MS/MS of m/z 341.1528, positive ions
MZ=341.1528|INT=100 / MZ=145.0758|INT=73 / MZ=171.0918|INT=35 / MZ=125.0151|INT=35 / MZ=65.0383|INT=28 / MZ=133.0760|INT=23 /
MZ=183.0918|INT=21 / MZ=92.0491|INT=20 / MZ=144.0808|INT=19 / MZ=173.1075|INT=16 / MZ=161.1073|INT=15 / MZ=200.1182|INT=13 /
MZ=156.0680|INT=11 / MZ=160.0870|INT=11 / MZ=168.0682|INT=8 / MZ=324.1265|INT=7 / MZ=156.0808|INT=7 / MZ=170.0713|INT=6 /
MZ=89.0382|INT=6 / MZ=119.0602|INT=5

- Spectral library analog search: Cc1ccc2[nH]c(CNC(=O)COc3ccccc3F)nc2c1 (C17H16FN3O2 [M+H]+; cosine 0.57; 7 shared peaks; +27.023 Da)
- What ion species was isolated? [M+H]+
- Deduce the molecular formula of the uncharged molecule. C19H21ClN4
- Assign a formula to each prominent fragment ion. 183.0918 C12H11N2+; 171.0918 C11H11N2+; 145.0758 C9H9N2+; 144.0808 C10H10N+; 133.0760 C8H9N2+; 125.0151 C7H6Cl+; 92.0491 C6H6N+; 65.0383 C5H5+
- Which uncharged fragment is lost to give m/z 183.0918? C7H11ClN2
- How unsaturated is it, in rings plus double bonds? 11
- What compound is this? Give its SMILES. Clc1cccc(CN=C2Nc3ccccc3NC23CCNCC3)c1
- Structure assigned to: Liproxstatin-1
- MS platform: Orbitrap ID-X, MSn scans merged into one pseudo-MS2
- Energy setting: stepped or merged NCE 20/40/45/60
